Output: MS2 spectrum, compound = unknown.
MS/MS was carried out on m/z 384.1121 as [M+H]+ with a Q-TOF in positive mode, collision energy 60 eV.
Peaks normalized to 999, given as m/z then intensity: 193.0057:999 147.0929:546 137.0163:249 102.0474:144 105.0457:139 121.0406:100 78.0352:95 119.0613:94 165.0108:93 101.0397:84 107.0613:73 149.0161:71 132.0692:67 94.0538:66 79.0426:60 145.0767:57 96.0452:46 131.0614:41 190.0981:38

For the [M+H]+ case the neutral comes to 384.1121 - 1.0073 = 383.1048 Da.
Candidates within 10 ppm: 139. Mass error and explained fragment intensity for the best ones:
C18H17N5O3S -1.0 ppm, 100%
C12H16F3N5O6 -1.2 ppm, 100%
C15H15F2N5O5 +1.8 ppm, 100%
C20H18ClN3O3 +3.0 ppm, 100%
Candidates C20H18ClN3O3 and C18H17N5O3S share identical fragment coverage; final call C20H18ClN3O3 (+3.0 ppm, RDBE 13).
Major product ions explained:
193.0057 C10H6ClO2+, loss of C10H13N3O
165.0108 C9H6ClO+, loss of C11H13N3O2
137.0163 C8H6Cl+, loss of C12H13N3O3
102.0474 C8H6+, loss of C12H13ClN3O3
78.0352 C5H4N+, loss of C15H15ClN2O3
Annotated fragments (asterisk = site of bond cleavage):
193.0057 *C(=O)c1oc2ccc(Cl)cc2c1C
165.0108 *c1oc2ccc(Cl)cc2c1C
78.0352 *c1cccnc1
Match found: C20H18ClN3O3 / c1cc2oc(C(=O)NC3CCCN(c4cccnc4)C3=O)c(C)c2cc1Cl
